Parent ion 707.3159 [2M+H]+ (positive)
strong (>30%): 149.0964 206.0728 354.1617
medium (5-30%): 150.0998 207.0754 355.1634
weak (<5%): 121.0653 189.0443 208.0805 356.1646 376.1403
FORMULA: C20H20FN3O2
FRAGMENTS: 354.1617 C20H21FN3O2+, 206.0728 C10H9FN3O+, 149.0964 C10H13O+, 121.0653 C8H9O+
GROUPS: amide; benzene ring; pyrazole; aryl fluoride
SMILES: C(C)(NC(=O)c1c[nH]nc1-c1ccccc1F)c1cccc(OCC)c1
INSTRUMENT: Bruker timsTOF Pro 2
COLLISION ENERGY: 40 eV
CCS: 253.9
